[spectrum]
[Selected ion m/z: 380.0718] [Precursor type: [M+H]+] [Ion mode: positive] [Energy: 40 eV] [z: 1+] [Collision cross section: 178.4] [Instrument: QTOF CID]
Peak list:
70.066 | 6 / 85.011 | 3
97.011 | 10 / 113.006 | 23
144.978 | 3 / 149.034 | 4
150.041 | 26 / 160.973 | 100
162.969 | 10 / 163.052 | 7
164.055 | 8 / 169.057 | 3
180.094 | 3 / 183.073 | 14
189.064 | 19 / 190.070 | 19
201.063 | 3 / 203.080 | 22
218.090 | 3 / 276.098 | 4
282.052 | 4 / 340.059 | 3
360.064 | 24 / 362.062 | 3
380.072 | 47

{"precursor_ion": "C14H17F3N3O2S2+", "fragments": "362.062 C14H15F3N3OS2+; 360.064 C14H16F2N3O2S2+; 203.080 C9H10F3N2+; 189.064 C8H8F3N2+; 183.073 C9H9F2N2+; 160.973 C5H5O2S2+; 97.011 C5H5S+; 70.066 C4H8N+", "formula": "C14H16F3N3O2S2", "smiles": "Cc1ccc(S(=O)(=O)NCC2CCc3nc(C(F)(F)F)cn3C2)s1"}
